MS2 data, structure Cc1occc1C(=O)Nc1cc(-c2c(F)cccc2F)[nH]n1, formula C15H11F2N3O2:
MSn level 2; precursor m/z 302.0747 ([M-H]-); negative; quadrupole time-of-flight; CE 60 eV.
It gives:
strong (>30%): 220.0334 [C10H4F2N3O-] 137.0200 93.0149 [C6H2F-]
medium (5-30%): 194.0531 [C9H6F2N3-] 204.0376 [C10H4F2N3-] 113.0207 [C6H3F2-] 119.0299 176.0311 156.0256
weak (<5%): 99.0240 73.0082 [C6H-] 136.0179 132.0262 81.0344 [C5H5O-] 117.0137 124.0183
CCS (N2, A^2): 169.0
